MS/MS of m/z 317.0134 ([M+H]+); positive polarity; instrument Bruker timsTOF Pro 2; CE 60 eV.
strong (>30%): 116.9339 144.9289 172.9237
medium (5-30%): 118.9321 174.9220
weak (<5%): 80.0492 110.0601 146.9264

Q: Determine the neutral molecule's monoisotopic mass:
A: 316.0059
Q: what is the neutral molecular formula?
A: C11H13BrN2O4
Q: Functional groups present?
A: amide; alcohol; piperidine; furan; aryl bromide
Q: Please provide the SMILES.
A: NC(=O)C1(O)CCCN(C(=O)c2coc(Br)c2)C1
